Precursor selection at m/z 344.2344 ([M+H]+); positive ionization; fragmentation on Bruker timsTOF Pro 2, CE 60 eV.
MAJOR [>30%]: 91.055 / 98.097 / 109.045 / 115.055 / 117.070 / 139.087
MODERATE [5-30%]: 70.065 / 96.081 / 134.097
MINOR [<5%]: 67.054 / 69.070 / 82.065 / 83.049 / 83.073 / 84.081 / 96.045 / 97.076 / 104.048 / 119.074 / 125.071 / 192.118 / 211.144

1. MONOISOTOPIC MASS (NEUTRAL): 343.2260
2. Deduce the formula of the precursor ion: C20H30N3O2+
3. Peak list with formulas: 117.070 C9H9+; 115.055 C9H7+; 98.097 C6H12N+
4. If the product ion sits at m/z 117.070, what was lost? C11H21N3O2
5. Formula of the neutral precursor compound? C20H29N3O2
6. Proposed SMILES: N1(CC2CCOC2)CCC(NC(=O)NC2CC2c2ccccc2)CC1
